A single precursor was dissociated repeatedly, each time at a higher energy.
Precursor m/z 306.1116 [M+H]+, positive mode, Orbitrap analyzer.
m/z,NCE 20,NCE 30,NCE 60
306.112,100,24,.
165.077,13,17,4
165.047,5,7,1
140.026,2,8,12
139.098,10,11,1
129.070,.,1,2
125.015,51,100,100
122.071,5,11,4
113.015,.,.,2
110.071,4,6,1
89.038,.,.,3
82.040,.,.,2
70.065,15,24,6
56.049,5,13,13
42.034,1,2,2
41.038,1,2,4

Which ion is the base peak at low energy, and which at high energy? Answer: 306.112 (C14H17ClN5O+) and 125.015 (C7H6Cl+), respectively.
{"formula": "C14H16ClN5O", "smiles": "O=C(NCc1ccc(Cl)cc1)N1CC(Cn2ccnn2)C1"}
